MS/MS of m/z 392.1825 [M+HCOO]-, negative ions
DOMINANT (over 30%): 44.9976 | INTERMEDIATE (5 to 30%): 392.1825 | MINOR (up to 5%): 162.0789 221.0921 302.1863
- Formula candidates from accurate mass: C18H25N3O4 (-0.6 ppm), C14H29F3NO3P (+1.7 ppm), C13H26ClN7O2 (+1.9 ppm), C15H26FN3O5 (-3.9 ppm); 20 CHNOPSFCl formulas within 5 ppm
- Which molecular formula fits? C18H25N3O4
- Calc. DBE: 8
- SMILES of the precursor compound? COc1ccc(N2CC(CNC(=O)NC3CCCCC3)OC2=O)cc1
- MS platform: Orbitrap ID-X
- Collision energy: NCE 15/20/60 merged
